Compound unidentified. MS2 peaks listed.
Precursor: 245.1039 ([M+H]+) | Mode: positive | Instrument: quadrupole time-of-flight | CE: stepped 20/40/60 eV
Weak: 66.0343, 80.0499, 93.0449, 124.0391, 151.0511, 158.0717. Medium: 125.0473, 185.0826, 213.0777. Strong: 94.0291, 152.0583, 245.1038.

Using [M+H]+, the arithmetic 245.1039 - 1.0073 gives 244.0966 Da for M.
16 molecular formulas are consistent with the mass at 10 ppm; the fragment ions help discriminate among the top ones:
C9H13FN4O3 -2.2 ppm, 86%
C12H12N4O2 +2.4 ppm, 100%
C10H17N2O3P -4.3 ppm, 86%
Fragment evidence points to C12H12N4O2; deviation +2.4 ppm, 9 rings plus double bonds.
Fragment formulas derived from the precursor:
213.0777 C11H9N4O+, loss of methanol (CH4O)
185.0826 C10H9N4+, loss of C2H4O2
152.0583 C7H8N2O2+, loss of C5H5N2
151.0511 C7H7N2O2+, loss of C5H6N2
94.0291 C5H4NO+, loss of C7H9N3O
93.0449 C5H5N2+, loss of C7H8N2O2
For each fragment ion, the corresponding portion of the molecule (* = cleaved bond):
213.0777 *C(=O)c1cncc(NCc2cncnc2)c1
185.0826 *c1cncc(NCc2cncnc2)c1
152.0583 *Nc1cncc(C(=O)OC)c1
151.0511 *Nc1cncc(C(=O)OC)c1
With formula C12H12N4O2, the structure that explains the spectrum is COC(=O)c1cncc(NCc2cncnc2)c1.
